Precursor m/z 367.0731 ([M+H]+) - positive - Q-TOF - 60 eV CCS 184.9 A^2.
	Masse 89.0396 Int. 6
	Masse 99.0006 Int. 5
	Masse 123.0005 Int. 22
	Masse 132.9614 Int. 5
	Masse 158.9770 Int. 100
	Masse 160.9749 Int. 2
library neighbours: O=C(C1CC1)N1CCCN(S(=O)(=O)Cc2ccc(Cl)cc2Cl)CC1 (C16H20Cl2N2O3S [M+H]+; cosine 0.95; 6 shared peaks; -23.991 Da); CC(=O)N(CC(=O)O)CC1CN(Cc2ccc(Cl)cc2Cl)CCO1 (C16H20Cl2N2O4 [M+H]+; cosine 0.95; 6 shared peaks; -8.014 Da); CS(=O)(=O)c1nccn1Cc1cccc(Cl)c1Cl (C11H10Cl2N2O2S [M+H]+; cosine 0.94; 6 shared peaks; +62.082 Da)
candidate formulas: C13H16ClF5O4 (+0.3 ppm), C16H16Cl2N4O2 (+2.2 ppm), C18H14F3O3P (+7.0 ppm), C18H19ClO4S (-9.4 ppm); 162 CHNOPSFCl formulas within 10 ppm
formula: C16H16Cl2N4O2
smiles: Cc1noc2ncnc(N(CCCO)Cc3ccc(Cl)c(Cl)c3)c12
